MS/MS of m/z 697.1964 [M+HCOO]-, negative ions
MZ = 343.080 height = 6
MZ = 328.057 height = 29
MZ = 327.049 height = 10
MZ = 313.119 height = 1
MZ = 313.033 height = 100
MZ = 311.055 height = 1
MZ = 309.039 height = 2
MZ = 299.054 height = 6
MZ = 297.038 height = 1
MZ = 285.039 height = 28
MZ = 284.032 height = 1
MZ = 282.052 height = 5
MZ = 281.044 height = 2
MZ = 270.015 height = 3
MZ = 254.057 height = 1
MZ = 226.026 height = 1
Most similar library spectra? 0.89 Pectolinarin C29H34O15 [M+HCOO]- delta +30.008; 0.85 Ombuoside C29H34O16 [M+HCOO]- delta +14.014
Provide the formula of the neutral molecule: C30H36O16
Predicted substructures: phenol; alcohol; methoxy; glycoside; benzene ring
Deduced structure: COc1cc(-c2cc(=O)c3c(O)cc(OC4OC(COC5OC(C)C(O)C(O)C5O)C(O)C(O)C4O)cc3o2)cc(OC)c1OC
Which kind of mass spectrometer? Orbitrap ID-X
Which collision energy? NCE 60
